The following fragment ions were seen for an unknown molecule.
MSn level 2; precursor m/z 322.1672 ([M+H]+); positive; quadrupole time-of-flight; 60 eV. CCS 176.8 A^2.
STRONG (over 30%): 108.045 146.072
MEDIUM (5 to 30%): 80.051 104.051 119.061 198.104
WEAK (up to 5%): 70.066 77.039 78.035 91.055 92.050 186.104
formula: C18H19N5O
smiles: Cc1[nH]ccc1C(=O)N1CCCC1c1nc(-c2ccccc2)n[nH]1
